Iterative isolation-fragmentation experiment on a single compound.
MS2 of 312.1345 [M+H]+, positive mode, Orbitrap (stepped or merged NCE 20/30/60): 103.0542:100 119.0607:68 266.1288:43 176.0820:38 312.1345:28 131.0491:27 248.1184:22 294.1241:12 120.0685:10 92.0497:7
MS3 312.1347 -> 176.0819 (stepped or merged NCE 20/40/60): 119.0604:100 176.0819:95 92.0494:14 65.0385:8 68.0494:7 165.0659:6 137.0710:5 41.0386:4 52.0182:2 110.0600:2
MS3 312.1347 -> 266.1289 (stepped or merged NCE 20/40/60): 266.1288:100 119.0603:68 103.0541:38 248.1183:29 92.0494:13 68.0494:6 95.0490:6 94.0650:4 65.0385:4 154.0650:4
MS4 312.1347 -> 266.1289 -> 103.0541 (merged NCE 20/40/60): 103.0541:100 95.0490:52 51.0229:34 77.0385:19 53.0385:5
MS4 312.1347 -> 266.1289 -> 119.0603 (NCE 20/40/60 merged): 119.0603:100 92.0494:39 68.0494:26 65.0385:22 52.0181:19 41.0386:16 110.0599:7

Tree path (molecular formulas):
C17H18N3O3+ -(C8H8O2)-> C9H10N3O+
C17H18N3O3+ -(CH2O2)-> C16H16N3O+ -(C8H9N3O)-> C8H7+
C17H18N3O3+ -(CH2O2)-> C16H16N3O+ -(C9H9NO)-> C7H7N2+
Formula: C17H17N3O3
Smiles: O=C(NCC(C(=O)O)c1ccccc1)c1ccnc(C2CC2)n1
